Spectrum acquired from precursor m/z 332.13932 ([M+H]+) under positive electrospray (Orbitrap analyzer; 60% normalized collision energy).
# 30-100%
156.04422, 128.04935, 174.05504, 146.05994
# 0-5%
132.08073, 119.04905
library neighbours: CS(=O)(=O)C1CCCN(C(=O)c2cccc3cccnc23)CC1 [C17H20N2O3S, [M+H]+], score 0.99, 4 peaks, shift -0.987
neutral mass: 331.1321
candidate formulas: C20H17N3O2 (-0.1 ppm), C12H27ClFN3S2 (+0.4 ppm), C8H20F2N7O3P (-3.9 ppm); 27 CHNOPSFCl formulas within 5 ppm
formula: C20H17N3O2
fragments: 174.05504 C10H8NO2+; 156.04422 C10H6NO+; 146.05994 C9H8NO+; 128.04935 C9H6N+
rdbe: 14
smiles: C(N)(=O)c1cccc2c1CCCN2C(=O)c1cccc2cccnc12
